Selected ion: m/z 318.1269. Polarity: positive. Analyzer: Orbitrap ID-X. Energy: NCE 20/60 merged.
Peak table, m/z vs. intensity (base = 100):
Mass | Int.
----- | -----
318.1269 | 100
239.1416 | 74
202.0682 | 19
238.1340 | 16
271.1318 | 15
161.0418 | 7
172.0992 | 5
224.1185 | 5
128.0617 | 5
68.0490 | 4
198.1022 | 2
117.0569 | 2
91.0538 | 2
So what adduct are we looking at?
[M+H]+
Determine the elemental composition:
C16H19N3O2S
Molecular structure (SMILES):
CCc1cc(Nc2ccc(S(C)(=O)=O)cc2)nc(C2CC2)n1
Name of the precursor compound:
2-cyclopropyl-6-ethyl-N-(4-methanesulfonylphenyl)pyrimidin-4-amine
